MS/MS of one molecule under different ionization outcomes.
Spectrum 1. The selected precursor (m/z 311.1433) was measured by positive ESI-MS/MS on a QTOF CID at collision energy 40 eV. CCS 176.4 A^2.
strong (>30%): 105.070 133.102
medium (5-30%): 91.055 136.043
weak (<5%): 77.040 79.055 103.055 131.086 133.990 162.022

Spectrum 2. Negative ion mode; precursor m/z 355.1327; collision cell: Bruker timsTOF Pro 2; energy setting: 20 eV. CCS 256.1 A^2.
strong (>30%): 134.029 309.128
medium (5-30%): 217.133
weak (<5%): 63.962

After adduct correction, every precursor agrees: 310.1360 from 311.1433 as [M+H]+; 310.1345 from 355.1327 as [M+HCOO]-.
Question: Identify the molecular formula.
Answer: C15H22N2O3S
Question: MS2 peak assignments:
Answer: from the [M+H]+ precursor, 136.043 C4H10NO2S+, 133.102 C10H13+, 105.070 C8H9+, 91.055 C7H7+
Question: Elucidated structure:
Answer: CCc1ccc(C(C)NC(=O)N2CCS(=O)(=O)CC2)cc1
Question: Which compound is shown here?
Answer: N-[1-(4-ethylphenyl)ethyl]-1,1-dioxo-1lambda6-thiomorpholine-4-carboxamide
